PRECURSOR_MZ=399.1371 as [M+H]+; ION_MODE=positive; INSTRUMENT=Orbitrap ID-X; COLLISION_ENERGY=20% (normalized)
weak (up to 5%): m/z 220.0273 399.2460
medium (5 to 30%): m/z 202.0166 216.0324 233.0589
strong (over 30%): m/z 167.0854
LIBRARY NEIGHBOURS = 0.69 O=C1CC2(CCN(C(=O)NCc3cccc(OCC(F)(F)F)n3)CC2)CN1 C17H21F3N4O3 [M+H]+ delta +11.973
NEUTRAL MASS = 398.1300
CANDIDATE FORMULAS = C21H22N2O4S (-0.5 ppm), C16H23ClN6O2S (+1.6 ppm), C11H18ClF3N10O (-1.9 ppm), C17H29F2O2PS2 (-4.1 ppm), C12H21F2N6O5P (+4.8 ppm); 87 CHNOPSFCl formulas within 5 ppm
FORMULA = C21H22N2O4S
FRAGMENTS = 233.0589 C8H13N2O4S+, 216.0324 C8H10NO4S+, 202.0166 C7H8NO4S+, 167.0854 C13H11+
SMILES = Cc1oc(C)c(S(N)(=O)=O)c1C(=O)N(C)Cc1ccccc1-c1ccccc1
